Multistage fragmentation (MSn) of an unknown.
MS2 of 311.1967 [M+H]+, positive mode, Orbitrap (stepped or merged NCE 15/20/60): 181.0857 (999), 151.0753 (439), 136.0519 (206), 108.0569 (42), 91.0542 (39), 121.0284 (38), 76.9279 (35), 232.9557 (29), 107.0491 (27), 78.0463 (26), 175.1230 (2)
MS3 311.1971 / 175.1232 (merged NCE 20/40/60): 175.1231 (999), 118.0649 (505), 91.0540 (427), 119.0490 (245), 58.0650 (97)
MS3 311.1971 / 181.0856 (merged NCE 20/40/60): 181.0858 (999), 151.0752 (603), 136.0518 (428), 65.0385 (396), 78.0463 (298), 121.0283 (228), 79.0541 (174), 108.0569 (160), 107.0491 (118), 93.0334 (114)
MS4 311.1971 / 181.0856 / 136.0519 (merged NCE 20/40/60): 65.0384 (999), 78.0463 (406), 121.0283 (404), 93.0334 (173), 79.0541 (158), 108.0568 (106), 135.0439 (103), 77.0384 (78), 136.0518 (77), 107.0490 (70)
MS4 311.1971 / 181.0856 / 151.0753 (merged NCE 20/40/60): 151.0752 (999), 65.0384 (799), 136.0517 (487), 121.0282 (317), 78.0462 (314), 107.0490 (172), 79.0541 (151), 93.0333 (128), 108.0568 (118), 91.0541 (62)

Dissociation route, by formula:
C16H27N2O4+, minus C5H12O4 gives C11H15N2+
C16H27N2O4+, minus C6H14N2O gives C10H13O3+, minus C2H5O gives C8H8O2+
C16H27N2O4+, minus C6H14N2O gives C10H13O3+, minus CH2O gives C9H11O2+
Formula	C16H26N2O4
Name	2-(morpholin-4-yl)-N-(2,4,5-trimethoxybenzyl)ethanamine
Smiles	COc1cc(OC)c(OC)cc1CNCCN1CCOCC1
